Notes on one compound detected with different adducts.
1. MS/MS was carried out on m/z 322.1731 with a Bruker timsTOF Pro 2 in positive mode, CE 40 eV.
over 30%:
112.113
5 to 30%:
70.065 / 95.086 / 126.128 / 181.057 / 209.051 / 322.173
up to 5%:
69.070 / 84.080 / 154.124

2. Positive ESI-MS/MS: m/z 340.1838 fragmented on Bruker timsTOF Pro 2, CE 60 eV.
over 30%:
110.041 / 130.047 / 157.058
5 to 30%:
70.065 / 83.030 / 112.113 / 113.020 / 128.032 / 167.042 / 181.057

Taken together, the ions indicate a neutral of 339.1764 from 322.1731 as [M+H-H2O]+, 339.1765 from 340.1838 as [M+H]+.
Q: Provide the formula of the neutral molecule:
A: C17H23F2N3O2
Q: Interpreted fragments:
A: from the [M+H]+ precursor, 181.057 C9H7F2N2+; 157.058 C7H7F2N2+; 130.047 C6H6F2N+; 128.032 C6H4F2N+; 112.113 C7H14N+
Q: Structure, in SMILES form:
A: CC(=O)Nc1cc(F)c(F)cc1NCC(=O)N1C(C)CCCC1C
